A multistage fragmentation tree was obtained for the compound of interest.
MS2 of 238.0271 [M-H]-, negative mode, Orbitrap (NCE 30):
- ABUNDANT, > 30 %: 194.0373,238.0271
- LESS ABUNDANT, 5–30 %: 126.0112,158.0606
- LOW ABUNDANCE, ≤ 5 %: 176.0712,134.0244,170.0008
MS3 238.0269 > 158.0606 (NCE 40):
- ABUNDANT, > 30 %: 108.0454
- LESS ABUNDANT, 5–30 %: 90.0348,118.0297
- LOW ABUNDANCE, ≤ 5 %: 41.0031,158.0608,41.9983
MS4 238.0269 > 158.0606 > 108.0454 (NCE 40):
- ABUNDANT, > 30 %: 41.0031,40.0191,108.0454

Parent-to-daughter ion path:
C11H9ClNO3- -(CHClO2)-> C10H8NO- -(C4H2)-> C6H6NO-
Formula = C11H10ClNO3
Smiles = O=C(O)c1ccc(NC(=O)C2CC2)cc1Cl
